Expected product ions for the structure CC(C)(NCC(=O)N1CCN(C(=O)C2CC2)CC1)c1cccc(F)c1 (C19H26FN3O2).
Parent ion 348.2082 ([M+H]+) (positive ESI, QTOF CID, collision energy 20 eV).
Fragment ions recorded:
strong (>30%): 212.1397 [C10H18N3O2+]
medium (5-30%): 137.0766 [C9H10F+] 87.0923 [C4H11N2+]
weak (<5%): 155.1175 [C8H15N2O+]
Ion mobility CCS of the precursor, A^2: 178.6
